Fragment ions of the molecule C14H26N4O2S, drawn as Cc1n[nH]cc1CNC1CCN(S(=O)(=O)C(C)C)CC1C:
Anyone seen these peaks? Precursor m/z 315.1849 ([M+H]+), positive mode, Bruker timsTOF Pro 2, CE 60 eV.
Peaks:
66.035 3
68.050 8
70.066 3
95.061 100
98.097 22
114.037 2
